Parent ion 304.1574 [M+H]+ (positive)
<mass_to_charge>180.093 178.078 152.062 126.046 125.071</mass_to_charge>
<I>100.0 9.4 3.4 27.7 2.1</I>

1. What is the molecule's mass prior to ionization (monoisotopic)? 303.1495
2. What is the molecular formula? C15H18FN5O
3. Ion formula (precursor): C15H19FN5O+
4. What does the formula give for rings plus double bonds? 9
5. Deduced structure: CCc1cnc(OC2CCN(c3ncc(F)cn3)CC2)nc1
6. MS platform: Orbitrap ID-X
7. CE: NCE 20%
